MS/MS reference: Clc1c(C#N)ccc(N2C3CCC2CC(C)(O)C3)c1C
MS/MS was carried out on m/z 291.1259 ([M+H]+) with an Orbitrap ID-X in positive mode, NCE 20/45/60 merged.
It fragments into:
major: 291.1262 [C16H20ClN2O+]
moderate: 43.0179 [C2H3O+]; 79.0542 [C6H7+]; 81.0698 [C6H9+]; 91.0542 [C7H7+]; 107.0855 [C8H11+]; 142.0526 [C9H6N2+]; 167.0373 [C8H8ClN2+]; 177.0217 [C9H6ClN2+]; 179.0374 [C9H8ClN2+]; 193.0530 [C10H10ClN2+]; 233.0845 [C13H14ClN2+]
